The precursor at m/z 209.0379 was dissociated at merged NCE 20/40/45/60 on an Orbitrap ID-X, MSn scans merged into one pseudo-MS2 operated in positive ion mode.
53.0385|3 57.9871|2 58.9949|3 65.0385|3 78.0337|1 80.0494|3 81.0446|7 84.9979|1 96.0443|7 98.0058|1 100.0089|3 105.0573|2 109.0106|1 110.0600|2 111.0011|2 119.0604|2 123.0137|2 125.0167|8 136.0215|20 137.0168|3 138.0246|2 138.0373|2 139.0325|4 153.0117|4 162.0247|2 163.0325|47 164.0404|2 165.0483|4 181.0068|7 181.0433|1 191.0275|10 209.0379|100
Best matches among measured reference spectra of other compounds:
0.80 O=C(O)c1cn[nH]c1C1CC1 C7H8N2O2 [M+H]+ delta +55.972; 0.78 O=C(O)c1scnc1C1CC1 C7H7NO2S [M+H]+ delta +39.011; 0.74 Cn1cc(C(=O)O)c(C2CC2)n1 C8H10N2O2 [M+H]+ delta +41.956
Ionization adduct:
[M+H]+
Assigned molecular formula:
C9H8N2O2S
Give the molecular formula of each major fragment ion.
191.0275 C9H7N2OS+, 163.0325 C8H7N2S+, 125.0167 C5H5N2S+
NEUTRAL_LOSSES:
H2O (water) to 191.0275, CH2O2 (formic acid (or H2O + CO)) to 163.0325
SMILES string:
O=C(O)c1c(C2CC2)nc2sccn12
